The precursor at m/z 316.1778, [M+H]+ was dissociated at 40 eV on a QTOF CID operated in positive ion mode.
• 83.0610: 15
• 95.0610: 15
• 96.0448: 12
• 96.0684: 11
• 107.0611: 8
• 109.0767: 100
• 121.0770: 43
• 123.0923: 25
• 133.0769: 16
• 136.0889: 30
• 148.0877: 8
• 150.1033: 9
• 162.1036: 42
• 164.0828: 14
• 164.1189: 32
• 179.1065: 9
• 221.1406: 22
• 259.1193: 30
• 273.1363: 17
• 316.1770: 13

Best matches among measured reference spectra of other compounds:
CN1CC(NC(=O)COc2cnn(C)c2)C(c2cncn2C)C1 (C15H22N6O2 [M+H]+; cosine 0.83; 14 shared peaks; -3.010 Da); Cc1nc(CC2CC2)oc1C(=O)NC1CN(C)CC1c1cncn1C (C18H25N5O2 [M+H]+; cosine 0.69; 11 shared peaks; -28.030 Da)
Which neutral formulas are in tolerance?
C13H22FN5O3 (-0.5 ppm), C16H21N5O2 (+3.2 ppm), C13H25ClF3N3 (+5.1 ppm), C15H25NO6 (+7.4 ppm), C13H27F2NO3S (+8.1 ppm); 23 CHNOPSFCl formulas within 10 ppm
What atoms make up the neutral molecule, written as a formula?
C16H21N5O2
Assign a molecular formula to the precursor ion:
C16H22N5O2+
Assign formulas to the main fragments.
162.1036 C9H12N3+; 121.0770 C7H9N2+; 109.0767 C6H9N2+
Which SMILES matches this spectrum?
n1cccc(OCC(=O)NC2CN(C)CC2c2cncn2C)c1
